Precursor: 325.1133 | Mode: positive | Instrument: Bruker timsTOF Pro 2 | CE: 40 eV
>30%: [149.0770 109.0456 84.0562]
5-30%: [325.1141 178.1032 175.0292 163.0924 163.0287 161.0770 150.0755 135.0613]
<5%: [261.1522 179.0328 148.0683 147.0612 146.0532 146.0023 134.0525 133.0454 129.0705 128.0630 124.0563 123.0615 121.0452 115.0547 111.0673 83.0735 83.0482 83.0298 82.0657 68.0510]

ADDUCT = [M+H]+
FORMULA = C14H17FN4O2S
SMILES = Cn1cnnc1S(=O)(=O)N1CCC(Cc2ccc(F)cc2)C1
